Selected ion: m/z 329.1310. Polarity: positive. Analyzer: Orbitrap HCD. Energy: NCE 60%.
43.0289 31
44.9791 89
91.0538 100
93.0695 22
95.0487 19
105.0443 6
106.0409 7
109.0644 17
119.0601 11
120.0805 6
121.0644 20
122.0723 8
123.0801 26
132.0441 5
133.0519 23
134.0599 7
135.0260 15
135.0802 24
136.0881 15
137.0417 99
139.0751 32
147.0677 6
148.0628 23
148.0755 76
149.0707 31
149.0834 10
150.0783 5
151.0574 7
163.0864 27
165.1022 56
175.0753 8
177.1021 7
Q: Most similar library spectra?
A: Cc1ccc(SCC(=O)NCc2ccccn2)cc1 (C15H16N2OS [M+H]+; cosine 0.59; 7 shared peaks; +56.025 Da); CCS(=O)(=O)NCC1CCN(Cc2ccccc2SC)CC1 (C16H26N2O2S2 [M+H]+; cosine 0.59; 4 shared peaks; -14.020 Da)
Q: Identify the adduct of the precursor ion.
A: [M+H]+
Q: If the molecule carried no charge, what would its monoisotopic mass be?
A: 328.1245
Q: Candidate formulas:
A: C18H20N2O2S (-2.5 ppm), C9H22FN6O2PS (-2.9 ppm), C13H23F2O5P (-4.2 ppm), C10H18F6N2O3 (+4.8 ppm); 32 CHNOPSFCl formulas within 5 ppm
Q: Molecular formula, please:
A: C18H20N2O2S
Q: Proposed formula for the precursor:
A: C18H21N2O2S+
Q: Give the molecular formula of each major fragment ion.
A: 165.1022 C9H13N2O+, 163.0864 C9H11N2O+, 149.0707 C8H9N2O+, 148.0755 C9H10NO+, 137.0417 C8H9S+, 91.0538 C7H7+, 44.9791 CHS+, 43.0289 CH3N2+
Q: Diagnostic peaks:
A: 91.0538 = benzyl/tropylium
Q: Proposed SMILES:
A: COc1cc(C=NNC(=O)CSc2ccccc2C)ccc1C
